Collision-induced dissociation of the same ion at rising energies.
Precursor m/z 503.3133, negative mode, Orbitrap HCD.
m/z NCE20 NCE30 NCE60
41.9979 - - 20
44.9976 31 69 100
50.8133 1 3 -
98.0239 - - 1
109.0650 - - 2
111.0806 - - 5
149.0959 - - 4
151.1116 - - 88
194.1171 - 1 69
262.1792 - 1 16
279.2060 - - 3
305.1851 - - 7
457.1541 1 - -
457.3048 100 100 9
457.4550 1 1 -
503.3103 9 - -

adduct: [M+HCOO]-
fragments: 262.1792 C16H24NO2-; 194.1171 C11H16NO2-; 151.1116 C10H15O-; 41.9979 CNO-
formula: C27H42N2O4
class: Prenol lipids / Monoterpenoids
smiles: CC12CCC(C(=O)NCCCCCNC(=O)C34CCC(C)(C(=O)C3)C4(C)C)(CC1=O)C2(C)C
